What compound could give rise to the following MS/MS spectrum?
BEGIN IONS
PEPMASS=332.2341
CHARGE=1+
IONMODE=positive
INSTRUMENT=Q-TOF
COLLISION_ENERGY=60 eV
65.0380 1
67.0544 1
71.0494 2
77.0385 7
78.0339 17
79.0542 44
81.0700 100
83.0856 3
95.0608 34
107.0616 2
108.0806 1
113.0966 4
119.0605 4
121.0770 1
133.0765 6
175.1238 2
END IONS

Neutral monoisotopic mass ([M+H]+): 332.2341 - 1.0073 = 331.2268 Da
Considering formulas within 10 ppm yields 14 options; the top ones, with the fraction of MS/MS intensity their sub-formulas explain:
C12H29N9S +0.5 ppm, 95%
C19H29N3O2 +2.6 ppm, 100%
C14H27F2N7 -8.4 ppm, 95%
Record: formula C19H29N3O2; mass accuracy +2.6 ppm; RDBE 7; chosen by fragment support.
Assign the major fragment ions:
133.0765 C8H9N2+, loss of C11H21NO2
119.0605 C7H7N2+, loss of C12H23NO2
113.0966 C7H13O+, loss of C12H17N3O
95.0608 C5H7N2+, loss of C14H23NO2
81.0700 C6H9+, loss of C13H21N3O2
79.0542 C6H7+, loss of C13H23N3O2
78.0339 C5H4N+, loss of C14H26N2O2
77.0385 C6H5+, loss of C13H25N3O2
This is 1-(methoxymethyl)-N-[(1r,4r)-4-[(pyridin-2-yl)amino]cyclohexyl]cyclopentane-1-carboxamide (C19H29N3O2): C1CCC(COC)(C(=O)NC2CCC(Nc3ccccn3)CC2)C1
